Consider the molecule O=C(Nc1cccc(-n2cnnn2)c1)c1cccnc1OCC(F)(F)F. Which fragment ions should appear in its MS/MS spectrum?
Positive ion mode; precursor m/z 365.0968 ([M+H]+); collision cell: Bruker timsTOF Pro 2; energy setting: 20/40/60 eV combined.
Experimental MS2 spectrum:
High [30-100%]: 204.0273 [C8H5F3NO2+] | Mid [5-30%]: 96.0247; 124.0199; 176.0323 [C7H5F3NO+]; 184.0208 [C8H4F2NO2+]; 319.0805; 337.0908; 365.0979 [C15H12F3N6O2+] | Low [0-5%]: 76.0181 [C5H2N+]; 126.0351; 128.0309 [C6H4F2N+]; 156.0254 [C7H4F2NO+]
CCS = 185.7
